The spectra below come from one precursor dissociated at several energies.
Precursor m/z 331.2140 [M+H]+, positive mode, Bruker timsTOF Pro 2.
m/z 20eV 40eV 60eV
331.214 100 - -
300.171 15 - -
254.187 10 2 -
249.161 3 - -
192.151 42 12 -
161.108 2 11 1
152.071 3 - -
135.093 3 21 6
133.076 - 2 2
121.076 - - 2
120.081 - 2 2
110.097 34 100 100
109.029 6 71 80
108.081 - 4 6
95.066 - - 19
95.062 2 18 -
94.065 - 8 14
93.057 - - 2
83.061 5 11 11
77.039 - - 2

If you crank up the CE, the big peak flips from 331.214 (C18H27N4O2+) to 110.097 (C7H12N+).
FRAGMENTS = 300.171 C17H22N3O2+, 192.151 C11H18N3+, 161.108 C10H13N2+, 135.093 C8H11N2+, 110.097 C7H12N+, 109.029 C6H5O2+, 95.062 C5H7N2+, 94.065 C6H8N+
FORMULA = C18H26N4O2
NAME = N,2-dimethyl-N-{[(2R,3S)-1-methyl-2-(1-methyl-1H-imidazol-5-yl)piperidin-3-yl]methyl}furan-3-carboxamide
SMILES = c1(C)occc1C(=O)N(C)CC1CCCN(C)C1c1cncn1C
